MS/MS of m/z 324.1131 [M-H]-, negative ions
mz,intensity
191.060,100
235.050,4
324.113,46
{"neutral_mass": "325.1215", "candidate_formulas": "C8H20ClN9OS (+1.1 ppm), C11H13F2N9O (-2.3 ppm), C15H20ClN3O3 (+3.3 ppm), C21H15N3O (-3.5 ppm), C14H20N3O4P (+3.8 ppm); 19 CHNOPSFCl formulas within 5 ppm", "formula": "C21H15N3O", "rdbe": "16", "groups": "amide; nitrile; benzene ring; pyridine", "name": "1-cyano-N-(2-methylphenyl)pyrrolo[2,1-a]isoquinoline-3-carboxamide", "smiles": "c1(C)ccccc1NC(=O)c1cc(C#N)c2c3ccccc3ccn12", "instrument": "Orbitrap ID-X", "collision_energy": "NCE 20"}
